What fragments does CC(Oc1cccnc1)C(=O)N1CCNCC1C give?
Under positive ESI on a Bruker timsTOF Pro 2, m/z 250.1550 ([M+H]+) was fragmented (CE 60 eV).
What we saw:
HIGH at m/z 84.068 [C4H8N2+], 96.045 [C5H6NO+].
MID at m/z 68.050 [C4H6N+], 70.066 [C4H8N+], 78.034 [C5H4N+], 83.060 [C4H7N2+], 97.076 [C5H9N2+], 112.100 [C6H12N2+].
LOW at m/z 82.065 [C5H8N+], 85.077 [C4H9N2+], 99.091 [C5H11N2+], 127.124 [C7H15N2+].
